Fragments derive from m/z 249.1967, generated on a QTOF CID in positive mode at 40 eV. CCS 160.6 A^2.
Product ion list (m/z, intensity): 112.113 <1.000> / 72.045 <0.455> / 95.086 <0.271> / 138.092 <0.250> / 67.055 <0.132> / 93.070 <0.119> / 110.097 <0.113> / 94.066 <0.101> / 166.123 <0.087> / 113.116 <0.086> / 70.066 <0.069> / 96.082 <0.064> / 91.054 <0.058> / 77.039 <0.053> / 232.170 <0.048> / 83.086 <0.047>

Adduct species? [M+H]+. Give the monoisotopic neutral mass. 248.1889. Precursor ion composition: C15H25N2O+. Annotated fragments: 138.092 C8H12NO+, 112.113 C7H14N+, 110.097 C7H12N+, 95.086 C7H11+, 94.066 C6H8N+, 93.070 C7H9+, 72.045 C3H6NO+, 67.055 C5H7+. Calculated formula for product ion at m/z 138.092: C8H12NO+. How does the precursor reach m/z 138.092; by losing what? C7H13N. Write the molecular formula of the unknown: C15H24N2O. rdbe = 5. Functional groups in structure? amide, primary amine, piperidine. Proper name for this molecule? 3-(4-ethenylpiperidine-1-carbonyl)bicyclo[2.2.1]heptan-2-amine. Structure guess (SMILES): C=CC1CCN(C(=O)C2C3CCC(C3)C2N)CC1.
